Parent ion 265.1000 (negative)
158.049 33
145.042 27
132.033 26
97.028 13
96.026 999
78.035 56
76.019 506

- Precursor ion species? [M-H]-
- State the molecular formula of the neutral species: C13H15FN2O3
- Assign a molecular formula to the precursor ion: C13H14FN2O3-
- Fragment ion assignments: 96.026 C5H3FN-; 78.035 C5H4N-; 76.019 C5H2N-
- Elucidated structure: O=C(NC1(C(=O)O)CCCCC1)c1ccncc1F
- Compound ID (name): 1-(3-fluoropyridine-4-amido)cyclohexane-1-carboxylic acid
- Which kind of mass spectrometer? Bruker timsTOF Pro 2
- Collision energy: 60 eV
- Collision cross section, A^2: 160.9
